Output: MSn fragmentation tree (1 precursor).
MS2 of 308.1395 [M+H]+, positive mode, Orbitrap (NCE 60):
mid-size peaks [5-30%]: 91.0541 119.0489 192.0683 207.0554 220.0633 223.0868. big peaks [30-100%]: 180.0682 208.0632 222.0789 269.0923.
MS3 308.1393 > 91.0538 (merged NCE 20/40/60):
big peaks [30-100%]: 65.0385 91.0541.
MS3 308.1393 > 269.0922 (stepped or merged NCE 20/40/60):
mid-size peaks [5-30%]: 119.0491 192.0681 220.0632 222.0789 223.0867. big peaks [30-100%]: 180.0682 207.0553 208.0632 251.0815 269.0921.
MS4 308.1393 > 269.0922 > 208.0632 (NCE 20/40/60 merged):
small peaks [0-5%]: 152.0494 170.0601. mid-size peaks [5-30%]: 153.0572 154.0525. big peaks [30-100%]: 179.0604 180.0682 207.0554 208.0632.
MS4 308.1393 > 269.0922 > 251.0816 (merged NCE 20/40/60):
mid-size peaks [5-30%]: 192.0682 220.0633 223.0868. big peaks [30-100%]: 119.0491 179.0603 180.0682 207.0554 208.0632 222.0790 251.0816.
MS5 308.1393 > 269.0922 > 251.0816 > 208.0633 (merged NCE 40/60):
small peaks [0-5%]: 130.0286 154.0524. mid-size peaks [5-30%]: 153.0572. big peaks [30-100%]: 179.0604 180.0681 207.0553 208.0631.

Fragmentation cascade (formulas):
C18H18N3O2+ -(C11H11N3O2)-> C7H7+
FORMULA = C18H17N3O2
SMILES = COc1ccc(-c2c(C(=O)NC3CC3)nc3ccccn23)cc1
